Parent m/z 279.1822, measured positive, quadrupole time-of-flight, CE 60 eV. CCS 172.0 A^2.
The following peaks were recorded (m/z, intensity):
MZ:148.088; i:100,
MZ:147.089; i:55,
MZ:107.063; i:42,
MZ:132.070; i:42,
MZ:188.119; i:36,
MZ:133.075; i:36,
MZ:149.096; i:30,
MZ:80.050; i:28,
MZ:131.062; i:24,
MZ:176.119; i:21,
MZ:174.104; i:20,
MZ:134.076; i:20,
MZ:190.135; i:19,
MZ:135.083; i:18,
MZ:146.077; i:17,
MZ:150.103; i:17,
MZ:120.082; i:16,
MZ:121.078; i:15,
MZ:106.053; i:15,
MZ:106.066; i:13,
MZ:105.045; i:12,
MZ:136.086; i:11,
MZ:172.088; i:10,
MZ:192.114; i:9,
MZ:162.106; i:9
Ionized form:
[M+H]+
Anyone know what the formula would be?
C14H22N4O2
Give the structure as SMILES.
Cc1nc(N2CCOCC2)ccc1NC(=O)C(C)(C)N
